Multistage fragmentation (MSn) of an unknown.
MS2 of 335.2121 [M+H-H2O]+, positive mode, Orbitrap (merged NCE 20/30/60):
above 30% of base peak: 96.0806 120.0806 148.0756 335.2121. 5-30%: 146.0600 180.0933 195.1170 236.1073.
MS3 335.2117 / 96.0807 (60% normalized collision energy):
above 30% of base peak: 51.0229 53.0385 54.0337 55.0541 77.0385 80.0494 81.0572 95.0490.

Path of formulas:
C22H27N2O+, minus C16H17NO gives C6H10N+
{"formula": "C22H28N2O2", "smiles": "Cc1ccc(C(O)(C(=O)NNC2CCCCC2)c2ccc(C)cc2)cc1", "name": "N'-cyclohexyl-2-hydroxy-2,2-bis(4-methylphenyl)acetohydrazide"}
